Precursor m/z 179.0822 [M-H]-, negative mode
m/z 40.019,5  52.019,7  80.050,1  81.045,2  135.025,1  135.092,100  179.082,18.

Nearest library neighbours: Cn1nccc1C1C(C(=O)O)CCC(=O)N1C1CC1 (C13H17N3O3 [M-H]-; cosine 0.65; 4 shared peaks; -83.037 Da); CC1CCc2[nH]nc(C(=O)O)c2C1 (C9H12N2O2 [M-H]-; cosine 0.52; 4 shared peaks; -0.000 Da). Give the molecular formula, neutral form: C9H12N2O2. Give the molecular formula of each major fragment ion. 135.092 C8H11N2-. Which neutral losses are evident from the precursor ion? CO2 (carbon dioxide) to 135.092. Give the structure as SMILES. O=C(O)c1n[nH]c2c1CCCCC2. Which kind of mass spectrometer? Orbitrap ID-X. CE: merged NCE 20/30/60.
